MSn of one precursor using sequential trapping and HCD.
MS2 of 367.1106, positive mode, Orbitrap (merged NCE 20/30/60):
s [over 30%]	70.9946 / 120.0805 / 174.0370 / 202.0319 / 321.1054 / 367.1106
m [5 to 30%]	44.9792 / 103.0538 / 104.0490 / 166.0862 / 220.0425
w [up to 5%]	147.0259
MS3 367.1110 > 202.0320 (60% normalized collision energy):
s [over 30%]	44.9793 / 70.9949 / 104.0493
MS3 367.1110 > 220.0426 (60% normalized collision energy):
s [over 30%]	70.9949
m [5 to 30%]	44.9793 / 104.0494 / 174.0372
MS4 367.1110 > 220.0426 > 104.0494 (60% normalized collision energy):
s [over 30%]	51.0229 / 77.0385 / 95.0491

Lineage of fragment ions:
C20H19N2O3S+ -(C9H11NO2)-> C11H8NOS+
- Give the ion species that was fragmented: [M+H]+
- Suggest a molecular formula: C20H18N2O3S
- Structure, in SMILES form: O=C(Cc1csc(-c2ccccc2)n1)NC(Cc1ccccc1)C(=O)O
